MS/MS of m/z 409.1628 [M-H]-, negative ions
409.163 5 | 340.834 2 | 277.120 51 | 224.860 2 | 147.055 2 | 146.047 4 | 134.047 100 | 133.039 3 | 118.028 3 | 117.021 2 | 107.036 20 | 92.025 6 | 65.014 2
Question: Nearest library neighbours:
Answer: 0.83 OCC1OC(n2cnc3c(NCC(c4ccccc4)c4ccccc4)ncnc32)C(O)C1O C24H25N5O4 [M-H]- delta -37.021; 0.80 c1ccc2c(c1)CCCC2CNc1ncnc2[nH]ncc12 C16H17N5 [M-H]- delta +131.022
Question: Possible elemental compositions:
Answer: C20H22N6O4 (-0.4 ppm), C14H29F3N2O6S (+0.6 ppm), C25H24F2O3 (+1.8 ppm), C10H23ClF4N10O (+4.8 ppm), C20H24F6O2 (+4.9 ppm); 72 CHNOPSFCl formulas within 5 ppm
Question: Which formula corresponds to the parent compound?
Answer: C20H22N6O4
Question: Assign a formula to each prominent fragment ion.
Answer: 146.047 C6H4N5-; 134.047 C5H4N5-
Question: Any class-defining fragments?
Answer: 134.047 = deprotonated adenine
Question: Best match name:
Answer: A2AR-agonist-1
Question: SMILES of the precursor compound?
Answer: OCC1OC(n2cnc3c(NCCc4c[nH]c5ccccc45)ncnc32)C(O)C1O
Question: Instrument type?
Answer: Orbitrap ID-X, MSn scans merged into one pseudo-MS2
Question: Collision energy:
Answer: stepped or merged NCE 15/20/40/60
